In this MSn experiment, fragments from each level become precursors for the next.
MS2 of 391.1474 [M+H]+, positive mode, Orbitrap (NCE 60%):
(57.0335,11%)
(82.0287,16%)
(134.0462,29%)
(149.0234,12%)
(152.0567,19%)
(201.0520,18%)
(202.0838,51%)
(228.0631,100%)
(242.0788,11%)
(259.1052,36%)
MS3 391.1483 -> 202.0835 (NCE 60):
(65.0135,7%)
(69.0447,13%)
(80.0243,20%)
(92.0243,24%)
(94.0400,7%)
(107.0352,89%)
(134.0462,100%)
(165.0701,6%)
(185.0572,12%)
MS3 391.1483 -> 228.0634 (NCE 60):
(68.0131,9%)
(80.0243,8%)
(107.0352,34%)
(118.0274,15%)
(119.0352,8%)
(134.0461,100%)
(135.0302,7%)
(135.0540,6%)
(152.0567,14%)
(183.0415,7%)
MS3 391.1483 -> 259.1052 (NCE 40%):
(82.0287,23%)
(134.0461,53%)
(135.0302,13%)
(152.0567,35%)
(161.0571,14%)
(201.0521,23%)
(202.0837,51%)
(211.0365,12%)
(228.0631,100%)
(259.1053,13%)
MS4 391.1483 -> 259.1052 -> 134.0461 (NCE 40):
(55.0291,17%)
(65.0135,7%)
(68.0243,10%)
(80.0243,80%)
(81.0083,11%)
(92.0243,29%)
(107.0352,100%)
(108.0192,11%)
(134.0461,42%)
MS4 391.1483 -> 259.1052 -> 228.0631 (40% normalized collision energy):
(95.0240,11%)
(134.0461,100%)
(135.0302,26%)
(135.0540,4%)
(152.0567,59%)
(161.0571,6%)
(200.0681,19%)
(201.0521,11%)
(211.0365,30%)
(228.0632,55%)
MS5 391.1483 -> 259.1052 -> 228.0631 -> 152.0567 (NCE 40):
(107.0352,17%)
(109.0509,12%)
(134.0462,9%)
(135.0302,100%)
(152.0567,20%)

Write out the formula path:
C15H19N8O5+ -(C7H11NO5)-> C8H8N7+
C15H19N8O5+ -(C6H13NO4)-> C9H6N7O+
C15H19N8O5+ -(C5H8O4)-> C10H11N8O+ -(C5H7N3O)-> C5H4N5+
C15H19N8O5+ -(C5H8O4)-> C10H11N8O+ -(CH5N)-> C9H6N7O+
Formula: C15H18N8O5
Class: Nucleosides, nucleotides, and analogues / Purine nucleosides
Smiles: CNC(=O)c1cnn(-c2nc(N)c3ncn(C4OC(CO)C(O)C4O)c3n2)c1
Name: Regadenoson
